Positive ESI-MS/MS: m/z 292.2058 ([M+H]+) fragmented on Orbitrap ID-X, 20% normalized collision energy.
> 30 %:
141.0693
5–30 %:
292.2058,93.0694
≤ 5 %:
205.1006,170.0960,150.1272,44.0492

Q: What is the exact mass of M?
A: 291.1987
Q: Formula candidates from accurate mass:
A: C21H25N (-0.6 ppm), C11H23F2N7 (+0.8 ppm), C13H29N3O2S (+1.6 ppm), C18H26FNO (-4.5 ppm)
Q: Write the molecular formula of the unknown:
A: C21H25N
Q: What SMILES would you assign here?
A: CN(CC=CC#CC(C)(C)C)Cc1cccc2ccccc12
Q: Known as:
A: terbinafine
